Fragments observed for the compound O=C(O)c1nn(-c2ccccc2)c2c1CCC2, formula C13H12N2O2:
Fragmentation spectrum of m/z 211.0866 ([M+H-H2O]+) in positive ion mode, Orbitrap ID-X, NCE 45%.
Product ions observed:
77.0383 (13%)
95.0488 (61%)
105.0445 (15%)
117.0570 (100%)
128.0493 (15%)
143.0729 (22%)
155.0600 (30%)
211.0867 (16%)
